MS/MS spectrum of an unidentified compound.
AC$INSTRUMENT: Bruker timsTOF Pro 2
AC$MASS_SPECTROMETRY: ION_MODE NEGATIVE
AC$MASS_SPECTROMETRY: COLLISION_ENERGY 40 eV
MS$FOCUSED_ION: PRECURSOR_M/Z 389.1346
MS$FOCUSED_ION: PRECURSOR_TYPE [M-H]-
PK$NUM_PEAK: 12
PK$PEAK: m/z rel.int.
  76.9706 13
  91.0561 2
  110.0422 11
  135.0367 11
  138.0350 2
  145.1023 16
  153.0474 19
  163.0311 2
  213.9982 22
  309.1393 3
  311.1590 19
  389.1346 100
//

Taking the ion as [M-H]-, the neutral mass is 389.1346 + 1.0073 = 390.1419 Da.
Elemental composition C20H23FN2O3S (+1.4 ppm, RDBE 10), picked from 136 formulas within 10 ppm.
Formulas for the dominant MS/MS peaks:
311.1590 C19H20FN2O-, loss of CH2O2S
213.9982 C8H5FNO3S-, loss of C12H17N
153.0474 C7H6FN2O-, loss of C13H16O2S
145.1023 C11H13-, loss of C9H9FN2O3S
76.9706 CHO2S-, loss of C19H21FN2O
Proposed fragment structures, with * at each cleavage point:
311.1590 *Nc1ccc(F)cc1C(=O)N1CCC(Cc2ccccc2)CC1
213.9982 *C(=O)c1cc(F)ccc1NS(C)(=O)=O
76.9706 *S(C)(=O)=O
Identified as CS(=O)(=O)Nc1ccc(F)cc1C(=O)N1CCC(Cc2ccccc2)CC1 (molecular formula C20H23FN2O3S).
